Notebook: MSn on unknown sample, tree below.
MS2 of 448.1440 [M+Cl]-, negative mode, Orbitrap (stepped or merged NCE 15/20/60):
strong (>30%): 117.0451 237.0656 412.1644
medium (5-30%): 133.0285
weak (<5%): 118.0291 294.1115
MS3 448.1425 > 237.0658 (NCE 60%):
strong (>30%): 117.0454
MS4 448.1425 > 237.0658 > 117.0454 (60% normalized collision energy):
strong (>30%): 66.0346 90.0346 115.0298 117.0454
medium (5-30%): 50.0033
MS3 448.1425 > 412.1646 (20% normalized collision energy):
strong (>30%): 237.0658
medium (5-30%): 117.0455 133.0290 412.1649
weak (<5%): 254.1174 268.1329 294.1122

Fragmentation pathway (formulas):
C25H23ClN3O3- -(C11H14ClNO)-> C14H9N2O2- -(C7H4O2)-> C7H5N2-
C25H23ClN3O3- -(ClH)-> C25H22N3O3-
formula	C25H23N3O3
smiles	CCc1cccc(C)c1NC(=O)COc1ccccc1C(=O)Nc1ccc(C#N)cc1
